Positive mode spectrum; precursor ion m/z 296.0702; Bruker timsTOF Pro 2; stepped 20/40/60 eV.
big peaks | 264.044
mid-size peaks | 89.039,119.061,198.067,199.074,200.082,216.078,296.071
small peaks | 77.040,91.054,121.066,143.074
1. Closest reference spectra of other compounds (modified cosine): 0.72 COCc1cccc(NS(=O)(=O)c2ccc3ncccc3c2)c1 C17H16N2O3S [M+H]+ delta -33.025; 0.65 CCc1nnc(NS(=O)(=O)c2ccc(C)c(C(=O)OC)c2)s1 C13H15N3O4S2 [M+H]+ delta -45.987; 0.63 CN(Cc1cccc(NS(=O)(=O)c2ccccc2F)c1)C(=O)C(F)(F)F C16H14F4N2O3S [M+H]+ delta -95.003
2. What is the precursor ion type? [M+H]+
3. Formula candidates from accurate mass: C12H13N3O4S (+0.8 ppm), C13H6FN7O (+3.9 ppm), C10H16ClFN3O2P (-7.9 ppm); 51 CHNOPSFCl formulas within 10 ppm
4. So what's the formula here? C12H13N3O4S
5. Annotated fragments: 264.044 C11H10N3O3S+, 121.066 C8H9O+, 89.039 C7H5+
6. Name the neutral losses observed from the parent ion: CH4O (methanol) to 264.044
7. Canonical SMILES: n1nc(NS(=O)(=O)c2cccc(COC)c2)ccc1O
8. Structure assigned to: N-(6-hydroxypyridazin-3-yl)-3-(methoxymethyl)benzene-1-sulfonamide
